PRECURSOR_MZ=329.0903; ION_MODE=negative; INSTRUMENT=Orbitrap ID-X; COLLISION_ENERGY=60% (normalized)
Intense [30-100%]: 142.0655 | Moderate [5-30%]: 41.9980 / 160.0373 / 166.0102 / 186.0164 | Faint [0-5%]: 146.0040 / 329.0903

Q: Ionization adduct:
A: [M-H]-
Q: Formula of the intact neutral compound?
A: C18H13F3N2O
Q: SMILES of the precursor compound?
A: FC(F)(F)c1ccc(NC(=O)c2cc3ccccc3nc2C)cc1
